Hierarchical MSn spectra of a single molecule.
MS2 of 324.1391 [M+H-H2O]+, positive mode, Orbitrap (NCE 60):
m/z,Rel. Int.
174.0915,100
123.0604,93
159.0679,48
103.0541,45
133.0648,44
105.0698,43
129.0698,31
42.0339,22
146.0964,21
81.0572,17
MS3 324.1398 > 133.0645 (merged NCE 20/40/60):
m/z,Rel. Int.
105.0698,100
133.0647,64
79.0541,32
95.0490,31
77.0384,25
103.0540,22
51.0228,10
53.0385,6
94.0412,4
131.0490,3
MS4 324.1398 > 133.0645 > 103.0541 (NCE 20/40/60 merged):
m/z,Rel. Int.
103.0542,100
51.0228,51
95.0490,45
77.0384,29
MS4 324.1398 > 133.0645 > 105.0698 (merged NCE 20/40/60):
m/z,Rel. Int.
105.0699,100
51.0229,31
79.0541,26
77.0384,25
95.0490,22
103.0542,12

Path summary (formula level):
C20H19FNO2+ -(C11H10FNO)-> C9H9O+ -(CH2O)-> C8H7+
C20H19FNO2+ -(C11H10FNO)-> C9H9O+ -(CO)-> C8H9+
Question: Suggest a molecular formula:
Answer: C20H20FNO3
Question: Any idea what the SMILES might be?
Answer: CC(O)(CNC(=O)CCc1ccccc1F)c1cc2ccccc2o1
